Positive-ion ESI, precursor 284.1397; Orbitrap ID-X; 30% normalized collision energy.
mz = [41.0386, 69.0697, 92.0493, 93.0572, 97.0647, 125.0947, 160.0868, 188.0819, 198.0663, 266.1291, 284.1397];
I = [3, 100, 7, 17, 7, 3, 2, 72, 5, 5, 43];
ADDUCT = [M+H]+
FORMULA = C16H17N3O2
GROUPS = amide, benzene ring
SMILES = O=C(Nc1ccc(Oc2cnccn2)cc1)C1CCCC1
